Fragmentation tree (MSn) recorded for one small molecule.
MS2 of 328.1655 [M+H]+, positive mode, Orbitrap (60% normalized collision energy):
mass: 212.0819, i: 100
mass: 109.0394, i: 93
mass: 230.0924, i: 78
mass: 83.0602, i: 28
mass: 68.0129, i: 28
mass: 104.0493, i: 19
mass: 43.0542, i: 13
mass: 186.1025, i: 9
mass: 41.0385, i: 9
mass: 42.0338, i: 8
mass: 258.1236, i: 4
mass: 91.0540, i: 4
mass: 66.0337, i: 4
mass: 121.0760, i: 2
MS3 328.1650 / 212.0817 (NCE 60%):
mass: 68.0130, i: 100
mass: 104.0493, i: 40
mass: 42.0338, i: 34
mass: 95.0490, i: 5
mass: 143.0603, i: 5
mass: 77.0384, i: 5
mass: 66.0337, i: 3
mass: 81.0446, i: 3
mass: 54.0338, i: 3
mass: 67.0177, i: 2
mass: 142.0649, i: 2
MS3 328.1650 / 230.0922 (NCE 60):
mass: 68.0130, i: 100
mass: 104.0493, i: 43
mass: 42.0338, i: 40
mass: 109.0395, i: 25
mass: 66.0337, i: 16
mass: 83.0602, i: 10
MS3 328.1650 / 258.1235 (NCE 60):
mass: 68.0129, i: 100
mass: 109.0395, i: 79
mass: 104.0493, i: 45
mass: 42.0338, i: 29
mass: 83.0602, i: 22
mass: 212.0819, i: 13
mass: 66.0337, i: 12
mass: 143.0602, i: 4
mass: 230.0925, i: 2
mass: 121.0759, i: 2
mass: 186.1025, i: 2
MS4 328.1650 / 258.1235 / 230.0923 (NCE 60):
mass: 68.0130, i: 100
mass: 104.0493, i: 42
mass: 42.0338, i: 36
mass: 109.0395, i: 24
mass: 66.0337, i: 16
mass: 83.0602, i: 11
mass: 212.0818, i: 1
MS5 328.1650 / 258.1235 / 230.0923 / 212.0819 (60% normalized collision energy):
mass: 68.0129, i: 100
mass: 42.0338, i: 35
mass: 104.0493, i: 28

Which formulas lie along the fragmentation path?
C18H22N3O3+, minus C6H12O2 gives C12H10N3O+
C18H22N3O3+, minus C6H10O gives C12H12N3O2+
C18H22N3O3+, minus C4H6O gives C14H16N3O2+, minus C2H4 gives C12H12N3O2+, minus H2O gives C12H10N3O+
Which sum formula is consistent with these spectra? C18H21N3O3
Connectivity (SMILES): CCOC(=O)c1c(C)nc(-c2ccccc2)nc1NC(=O)C(C)C
What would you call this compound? ethyl 4-(isobutyrylamino)-6-methyl-2-phenyl-5-pyrimidinecarboxylate
